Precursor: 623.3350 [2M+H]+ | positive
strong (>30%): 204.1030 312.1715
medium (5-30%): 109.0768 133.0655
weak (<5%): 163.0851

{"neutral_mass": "311.1634", "formula": "C18H21N3O2", "fragments": "312.1715 C18H22N3O2+, 204.1030 C12H14NO2+, 133.0655 C9H9O+, 109.0768 C6H9N2+", "smiles": "Cc1cc(C)cc(C(=O)NCCC(=O)NCc2cccnc2)c1", "instrument": "Bruker timsTOF Pro 2", "collision_energy": "40 eV", "ccs": "230.8"}
